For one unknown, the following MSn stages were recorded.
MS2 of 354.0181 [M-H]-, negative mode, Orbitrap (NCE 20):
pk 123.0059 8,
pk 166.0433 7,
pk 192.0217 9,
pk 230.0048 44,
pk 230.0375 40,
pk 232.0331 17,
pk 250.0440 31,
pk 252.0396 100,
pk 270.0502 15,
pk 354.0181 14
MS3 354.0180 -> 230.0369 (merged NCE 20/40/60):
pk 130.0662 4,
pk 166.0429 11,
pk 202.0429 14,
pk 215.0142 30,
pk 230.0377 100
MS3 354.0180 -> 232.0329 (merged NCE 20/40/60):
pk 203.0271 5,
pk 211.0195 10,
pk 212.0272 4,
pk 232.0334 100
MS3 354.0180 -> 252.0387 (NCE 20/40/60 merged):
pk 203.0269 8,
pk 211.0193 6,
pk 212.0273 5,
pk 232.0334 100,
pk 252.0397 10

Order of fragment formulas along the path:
C13H12ClF3NO3S- -(FH3O3S)-> C13H9ClF2N-
What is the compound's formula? C13H13ClF3NO3S. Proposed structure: CN(C(=O)CCC(F)(F)F)C1CS(=O)(=O)c2ccc(Cl)cc21.
